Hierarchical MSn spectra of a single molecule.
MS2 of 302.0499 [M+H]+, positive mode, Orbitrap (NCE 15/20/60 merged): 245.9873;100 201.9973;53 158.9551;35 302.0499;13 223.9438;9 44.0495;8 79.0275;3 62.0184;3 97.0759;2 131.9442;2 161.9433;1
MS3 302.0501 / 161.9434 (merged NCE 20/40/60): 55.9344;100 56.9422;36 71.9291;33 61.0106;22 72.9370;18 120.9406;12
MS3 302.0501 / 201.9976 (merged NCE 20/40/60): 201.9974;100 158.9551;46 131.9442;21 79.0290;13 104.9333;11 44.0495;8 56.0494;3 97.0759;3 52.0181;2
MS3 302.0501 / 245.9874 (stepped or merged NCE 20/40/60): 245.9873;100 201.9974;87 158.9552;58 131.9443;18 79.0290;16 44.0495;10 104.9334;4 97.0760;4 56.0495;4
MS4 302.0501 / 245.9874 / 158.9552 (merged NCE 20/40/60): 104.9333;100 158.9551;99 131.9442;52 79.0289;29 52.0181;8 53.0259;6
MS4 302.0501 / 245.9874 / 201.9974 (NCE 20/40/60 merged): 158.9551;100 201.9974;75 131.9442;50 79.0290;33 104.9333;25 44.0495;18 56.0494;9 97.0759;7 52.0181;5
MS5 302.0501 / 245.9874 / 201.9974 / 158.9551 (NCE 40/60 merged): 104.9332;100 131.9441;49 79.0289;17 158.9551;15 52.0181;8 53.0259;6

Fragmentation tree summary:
C11H17BrN3O2+, minus C5H8O2 gives C6H9BrN3+
C11H17BrN3O2+, minus C4H8 gives C7H9BrN3O2+, minus C3H5NO2 gives C4H4BrN2+
C11H17BrN3O2+, minus C4H8 gives C7H9BrN3O2+, minus CO2 gives C6H9BrN3+, minus C2H5N gives C4H4BrN2+
FORMULA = C11H16BrN3O2
SMILES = CC(C)(C)OC(=O)N1CCn2cnc(Br)c2C1
